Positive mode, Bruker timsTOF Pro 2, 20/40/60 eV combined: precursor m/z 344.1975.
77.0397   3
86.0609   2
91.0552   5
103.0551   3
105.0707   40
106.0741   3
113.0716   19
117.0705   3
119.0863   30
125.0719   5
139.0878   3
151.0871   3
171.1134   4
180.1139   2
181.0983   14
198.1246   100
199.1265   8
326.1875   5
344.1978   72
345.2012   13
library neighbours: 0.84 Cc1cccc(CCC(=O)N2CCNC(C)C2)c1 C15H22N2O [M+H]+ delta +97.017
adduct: [M+H]+
candidate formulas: C19H25N3O3 (+1.8 ppm), C16H32ClF2NS (-2.9 ppm), C15H29F3NO2P (+4.1 ppm), C15H21N9O (+9.7 ppm); 40 CHNOPSFCl formulas within 10 ppm
formula: C19H25N3O3
fragments: 198.1246 C9H16N3O2+, 181.0983 C9H13N2O2+, 119.0863 C9H11+, 113.0716 C5H9N2O+, 105.0707 C8H9+
smiles: CCn1cc(OC2COCC2NC(=O)CCc2ccccc2C)cn1
name: N-[(3S,4S)-4-[(1-ethyl-1H-pyrazol-4-yl)oxy]oxolan-3-yl]-3-(2-methylphenyl)propanamide
